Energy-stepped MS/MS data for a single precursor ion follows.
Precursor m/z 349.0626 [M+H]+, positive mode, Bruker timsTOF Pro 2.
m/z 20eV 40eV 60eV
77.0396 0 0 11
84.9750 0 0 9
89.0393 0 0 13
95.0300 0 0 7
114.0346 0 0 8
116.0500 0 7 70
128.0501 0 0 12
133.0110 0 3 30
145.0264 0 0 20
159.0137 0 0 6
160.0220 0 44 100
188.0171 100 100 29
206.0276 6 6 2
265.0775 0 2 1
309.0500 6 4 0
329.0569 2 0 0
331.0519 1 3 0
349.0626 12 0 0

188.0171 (C10H6NOS+) rules the low-energy spectrum, and 160.0220 (C9H6NS+) rules the high-energy one.
Give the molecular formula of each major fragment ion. 188.0171 C10H6NOS+; 160.0220 C9H6NS+; 145.0264 C7H4F3+
Candidate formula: C17H11F3N2OS
Structure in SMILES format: O=C(Nc1ccccc1C(F)(F)F)c1csc(-c2ccccc2)n1
What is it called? 2-phenyl-N-[2-(trifluoromethyl)phenyl]-1,3-thiazole-4-carboxamide
